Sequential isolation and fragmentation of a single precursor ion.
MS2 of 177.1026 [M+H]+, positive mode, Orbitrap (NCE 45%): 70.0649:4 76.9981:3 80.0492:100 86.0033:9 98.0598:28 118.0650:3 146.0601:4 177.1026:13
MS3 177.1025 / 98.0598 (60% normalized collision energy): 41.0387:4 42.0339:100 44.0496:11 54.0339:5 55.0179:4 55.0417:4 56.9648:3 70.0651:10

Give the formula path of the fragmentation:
C10H13N2O+, minus C5H5N gives C5H8NO+
FORMULA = C10H12N2O
CLASS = Organoheterocyclic compounds > Pyridines and derivatives > Pyrrolidinylpyridines
SMILES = CN1C(=O)CCC1c1cccnc1
NAME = cotinine
MAIN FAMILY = Solanaceae
